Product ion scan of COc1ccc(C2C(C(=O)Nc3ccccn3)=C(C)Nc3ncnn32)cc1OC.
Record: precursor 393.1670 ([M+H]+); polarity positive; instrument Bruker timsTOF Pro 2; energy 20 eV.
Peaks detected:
(95.0609,7%) = C5H7N2+, (121.0396,4%) = C6H5N2O+, (189.0919,6%) = C12H13O2+, (255.0995,100%) = C12H11N6O+, (273.1355,17%) = C14H17N4O2+, (299.1146,88%) = C15H15N4O3+
(309.1241,20%) = C18H17N2O3+, (393.1677,35%) = C20H21N6O3+
